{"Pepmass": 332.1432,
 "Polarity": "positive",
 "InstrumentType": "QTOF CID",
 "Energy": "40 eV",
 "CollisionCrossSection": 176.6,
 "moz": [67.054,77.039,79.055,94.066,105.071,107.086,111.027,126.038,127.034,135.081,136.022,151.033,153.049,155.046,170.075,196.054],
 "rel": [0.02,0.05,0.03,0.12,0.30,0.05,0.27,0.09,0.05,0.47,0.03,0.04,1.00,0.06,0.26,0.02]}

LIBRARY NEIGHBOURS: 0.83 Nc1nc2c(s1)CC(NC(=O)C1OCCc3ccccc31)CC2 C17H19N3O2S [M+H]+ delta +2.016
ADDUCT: [M+H]+
NEUTRAL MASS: 331.1354
FORMULA: C17H21N3O2S
FRAGMENTS: 170.075 C7H12N3S+, 153.049 C7H9N2S+, 135.081 C9H11O+, 127.034 C5H7N2S+, 126.038 C6H8NS+, 105.071 C8H9+, 94.066 C6H8N+, 77.039 C6H5+
DIAGNOSTIC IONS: 77.039 = phenyl
SMILES: COc1ccc(C)cc1CC(=O)NC1CCc2nc(N)sc2C1
